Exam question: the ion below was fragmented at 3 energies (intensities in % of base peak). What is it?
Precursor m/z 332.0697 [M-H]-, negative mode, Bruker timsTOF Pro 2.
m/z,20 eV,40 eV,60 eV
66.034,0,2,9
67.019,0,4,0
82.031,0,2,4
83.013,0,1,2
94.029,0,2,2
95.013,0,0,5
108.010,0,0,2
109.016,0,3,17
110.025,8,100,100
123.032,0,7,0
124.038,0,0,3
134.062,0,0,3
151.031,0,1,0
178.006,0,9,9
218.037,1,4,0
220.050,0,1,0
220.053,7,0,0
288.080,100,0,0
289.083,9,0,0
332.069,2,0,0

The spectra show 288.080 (C16H15ClNO2-) as the strongest signal at low energy, with 110.025 (C5H4NO2-) taking its place at high energy.
fragments: 288.080 C16H15ClNO2-; 110.025 C5H4NO2-; 109.016 C5H3NO2-
formula: C17H16ClNO4
smiles: O=C(O)c1ccc(C(=O)N2CCCC2Cc2ccccc2Cl)o1
